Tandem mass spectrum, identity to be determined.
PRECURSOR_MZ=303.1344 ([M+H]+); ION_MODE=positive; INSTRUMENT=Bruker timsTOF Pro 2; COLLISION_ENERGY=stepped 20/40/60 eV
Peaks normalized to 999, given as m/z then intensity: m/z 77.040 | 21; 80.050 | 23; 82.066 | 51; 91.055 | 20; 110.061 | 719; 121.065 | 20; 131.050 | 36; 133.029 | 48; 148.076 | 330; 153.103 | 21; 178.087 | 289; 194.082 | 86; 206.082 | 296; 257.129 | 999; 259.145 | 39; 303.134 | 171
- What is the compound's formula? C16H18N2O4
- Proposed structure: CCc1cnc(CN2CCOc3ccccc3C2C(=O)O)o1
- Identify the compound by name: 4-[(5-ethyl-1,3-oxazol-2-yl)methyl]-2,3,4,5-tetrahydro-1,4-benzoxazepine-5-carboxylic acid
